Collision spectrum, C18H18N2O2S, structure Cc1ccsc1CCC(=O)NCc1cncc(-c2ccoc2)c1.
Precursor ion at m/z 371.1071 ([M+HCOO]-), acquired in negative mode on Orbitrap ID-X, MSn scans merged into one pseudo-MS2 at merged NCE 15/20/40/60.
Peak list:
[44.9976 (100) 125.0428 (5)[C7H9S-] 144.0452 (3)[C9H6NO-] 325.1008 (9)[C18H17N2O2S-]]
